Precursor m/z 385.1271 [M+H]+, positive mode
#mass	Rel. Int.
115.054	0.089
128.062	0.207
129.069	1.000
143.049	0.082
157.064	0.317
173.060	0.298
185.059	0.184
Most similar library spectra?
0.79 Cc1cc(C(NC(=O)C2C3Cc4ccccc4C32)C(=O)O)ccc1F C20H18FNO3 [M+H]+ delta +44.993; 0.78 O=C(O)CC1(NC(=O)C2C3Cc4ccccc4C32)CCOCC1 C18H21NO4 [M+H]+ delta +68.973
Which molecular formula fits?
C21H20O7
Deduce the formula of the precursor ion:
C21H21O7+
What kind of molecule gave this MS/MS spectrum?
Lignans, neolignans and related compounds > Lignan lactones
Origin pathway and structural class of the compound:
Shikimates and Phenylpropanoids; Lignans; Arylnaphthalene and aryltetralin lignans
Which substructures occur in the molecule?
lactone, phenol, methoxy, benzene ring
Inferred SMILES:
COc1cc(C2c3cc4c(cc3CC3COC(=O)C32)OCO4)cc(OC)c1O
Compound:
4'-Demethyldeoxypodophyllotoxin
Best-documented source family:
Berberidaceae
Which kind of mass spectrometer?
Orbitrap ID-X
Collision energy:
NCE 60%
